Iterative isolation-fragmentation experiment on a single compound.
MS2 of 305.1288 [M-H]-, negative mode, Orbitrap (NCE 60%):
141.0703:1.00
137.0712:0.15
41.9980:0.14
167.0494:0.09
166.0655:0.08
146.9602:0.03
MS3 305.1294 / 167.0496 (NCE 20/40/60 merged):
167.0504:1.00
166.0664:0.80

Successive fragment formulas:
C19H17N2O2-, minus C7H10N2O gives C12H7O-
FORMULA	C19H18N2O2
SMILES	O=C(Cc1cccc2ccccc12)Nc1onc2c1CCCC2
